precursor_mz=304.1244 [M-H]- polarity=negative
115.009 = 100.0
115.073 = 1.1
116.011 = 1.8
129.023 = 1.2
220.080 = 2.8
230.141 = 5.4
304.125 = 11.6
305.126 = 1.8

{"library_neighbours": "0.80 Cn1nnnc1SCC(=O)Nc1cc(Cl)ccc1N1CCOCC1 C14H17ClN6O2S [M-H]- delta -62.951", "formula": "C14H19N5OS", "precursor_ion": "C14H18N5OS-", "fragments": "115.009 C2H3N4S-", "smiles": "c1(C(C)CC)ccccc1NC(=O)CSc1nnnn1C", "instrument": "Bruker timsTOF Pro 2", "collision_energy": "20 eV", "ccs": "171.5"}
